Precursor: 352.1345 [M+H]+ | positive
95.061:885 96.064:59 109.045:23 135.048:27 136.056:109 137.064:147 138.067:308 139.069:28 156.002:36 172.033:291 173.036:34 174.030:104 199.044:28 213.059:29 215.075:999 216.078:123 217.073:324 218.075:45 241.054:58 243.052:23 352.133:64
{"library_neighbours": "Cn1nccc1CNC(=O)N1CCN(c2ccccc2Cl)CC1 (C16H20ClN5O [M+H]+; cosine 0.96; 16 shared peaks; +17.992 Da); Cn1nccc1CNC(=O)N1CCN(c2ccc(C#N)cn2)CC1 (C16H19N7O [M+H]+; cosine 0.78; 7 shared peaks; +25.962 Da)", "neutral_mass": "351.1262", "formula": "C16H19ClFN5O", "fragments": "241.054 C11H11ClFN2O+; 215.075 C10H13ClFN2+; 172.033 C8H8ClFN+; 156.002 C7H4ClFN+; 138.067 C6H8N3O+; 137.064 C8H8FN+; 136.056 C8H7FN+; 95.061 C5H7N2+", "name": "4-(2-chloro-4-fluorophenyl)-N-[(3-methyl-1H-pyrazol-5-yl)methyl]piperazine-1-carboxamide", "smiles": "Cc1cc(CNC(=O)N2CCN(c3ccc(F)cc3Cl)CC2)n[nH]1", "instrument": "Bruker timsTOF Pro 2", "collision_energy": "stepped 20/40/60 eV", "ccs": "186.5"}
